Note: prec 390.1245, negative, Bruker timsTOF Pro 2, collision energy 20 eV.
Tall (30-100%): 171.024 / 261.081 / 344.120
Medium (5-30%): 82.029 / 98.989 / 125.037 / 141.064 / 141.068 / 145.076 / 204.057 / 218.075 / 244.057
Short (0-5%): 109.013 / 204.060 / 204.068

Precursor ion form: [M+HCOO]-. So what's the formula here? C16H19N5O2S. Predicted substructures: amide, lactam, thioether, benzene ring. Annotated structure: CCc1ccccc1-n1cnnc1SCC(=O)NC1CNC(=O)C1.
